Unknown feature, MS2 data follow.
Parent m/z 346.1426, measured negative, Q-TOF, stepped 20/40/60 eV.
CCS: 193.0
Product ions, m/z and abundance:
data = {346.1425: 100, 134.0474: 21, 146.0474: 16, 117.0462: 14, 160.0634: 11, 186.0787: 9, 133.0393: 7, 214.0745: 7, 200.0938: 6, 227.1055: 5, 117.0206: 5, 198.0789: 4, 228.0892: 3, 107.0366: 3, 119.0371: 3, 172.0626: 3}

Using [M-H]-, the arithmetic 346.1426 + 1.0073 gives 347.1499 Da for M.
Formula: C18H17N7O, +1.2 ppm, RDBE 14 (one of 58 candidates at 10 ppm).
MS2 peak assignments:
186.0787 C9H8N5-, loss of C9H8N2O
160.0634 C7H6N5-, loss of C11H10N2O
146.0474 C6H4N5-, loss of C12H12N2O
134.0474 C5H4N5-, loss of C13H12N2O; deprotonated adenine
117.0462 C7H5N2-, loss of C11H11N5O
Solution: 6-[4-(3-phenyl-1,2,4-oxadiazol-5-yl)piperidin-1-yl]-7H-purine (C18H17N7O), SMILES c1ccc(-c2noc(C3CCN(c4ncnc5nc[nH]c45)CC3)n2)cc1.
